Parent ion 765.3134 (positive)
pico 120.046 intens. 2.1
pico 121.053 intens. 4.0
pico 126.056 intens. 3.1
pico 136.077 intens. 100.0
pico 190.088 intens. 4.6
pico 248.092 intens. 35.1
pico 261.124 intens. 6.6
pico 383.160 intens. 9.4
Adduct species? [2M+H]+. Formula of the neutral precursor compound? C21H22N2O5. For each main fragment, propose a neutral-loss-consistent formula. 383.160 C21H23N2O5+; 248.092 C13H14NO4+; 136.077 C8H10NO+. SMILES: COc1ccccc1N1CC(C(=O)N2CCOc3cc(O)ccc3C2)CC1=O. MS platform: Bruker timsTOF Pro 2. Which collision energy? 60 eV. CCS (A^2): 262.1.
